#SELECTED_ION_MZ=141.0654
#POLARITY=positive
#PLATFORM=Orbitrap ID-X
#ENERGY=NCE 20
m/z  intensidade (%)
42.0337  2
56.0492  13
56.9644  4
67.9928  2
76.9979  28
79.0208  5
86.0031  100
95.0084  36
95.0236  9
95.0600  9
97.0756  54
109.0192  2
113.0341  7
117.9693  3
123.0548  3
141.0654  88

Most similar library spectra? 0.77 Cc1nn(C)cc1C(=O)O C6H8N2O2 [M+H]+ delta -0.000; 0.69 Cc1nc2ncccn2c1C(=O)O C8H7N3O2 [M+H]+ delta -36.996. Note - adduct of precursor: [M+H]+. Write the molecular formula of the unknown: C6H8N2O2.
